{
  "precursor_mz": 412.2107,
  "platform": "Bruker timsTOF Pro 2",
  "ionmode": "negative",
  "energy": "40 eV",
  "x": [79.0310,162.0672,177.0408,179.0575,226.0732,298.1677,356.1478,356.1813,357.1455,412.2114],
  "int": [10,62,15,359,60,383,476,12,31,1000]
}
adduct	[M-H]-
neutral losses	C4H8 (butene) to 356.1478
formula	C20H27N7O3
smiles	c1nn(C)cc1C1C(CNc2c(C#N)c(=O)n(C)c(=O)n2C)CC(=O)N1C(C)(C)C
